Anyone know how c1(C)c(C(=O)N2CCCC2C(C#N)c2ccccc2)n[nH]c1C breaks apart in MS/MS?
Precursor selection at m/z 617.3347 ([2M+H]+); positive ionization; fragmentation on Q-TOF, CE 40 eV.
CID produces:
309.171 (999), 192.114 (451), 123.056 (448), 187.126 (78), 70.066 (50), 170.096 (42), 240.112 (40)
